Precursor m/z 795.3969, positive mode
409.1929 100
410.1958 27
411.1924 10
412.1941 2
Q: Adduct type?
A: [2M+Na]+
Q: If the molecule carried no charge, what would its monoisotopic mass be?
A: 386.2028
Q: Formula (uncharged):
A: C22H30N2O2S
Q: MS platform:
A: Bruker timsTOF Pro 2
Q: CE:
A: 60 eV
Q: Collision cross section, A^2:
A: 285.0
